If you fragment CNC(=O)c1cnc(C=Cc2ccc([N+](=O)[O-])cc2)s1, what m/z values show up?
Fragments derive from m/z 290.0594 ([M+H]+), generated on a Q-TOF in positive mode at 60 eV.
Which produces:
S, >30%: m/z 186.0381,128.0500
M, 5-30%: m/z 174.0375,173.0293,154.0653,136.0218,115.0542,102.0469
Ion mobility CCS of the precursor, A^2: 172.4
